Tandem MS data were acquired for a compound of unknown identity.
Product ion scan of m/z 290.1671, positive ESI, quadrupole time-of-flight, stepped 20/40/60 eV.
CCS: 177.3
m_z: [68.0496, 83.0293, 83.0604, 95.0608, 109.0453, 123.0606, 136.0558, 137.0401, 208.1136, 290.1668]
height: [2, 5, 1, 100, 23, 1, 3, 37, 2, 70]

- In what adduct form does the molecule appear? [M+H]+
- Exact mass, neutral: 289.1590
- Any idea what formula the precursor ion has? C16H21FN3O+
- Which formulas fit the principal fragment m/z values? 137.0401 C8H6FO+; 109.0453 C7H6F+; 95.0608 C5H7N2+
- Give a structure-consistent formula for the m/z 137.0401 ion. C8H6FO+
- Going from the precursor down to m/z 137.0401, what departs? C8H15N3
- Characteristic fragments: 109.0453 = fluorobenzyl
- Composition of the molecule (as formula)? C16H20FN3O
- Note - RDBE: 8
- Key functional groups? amide; benzene ring; pyrazole; aryl fluoride
- Structure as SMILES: C(=O)(c1cc(C)cc(F)c1)N(CCC)Cc1cnn(C)c1
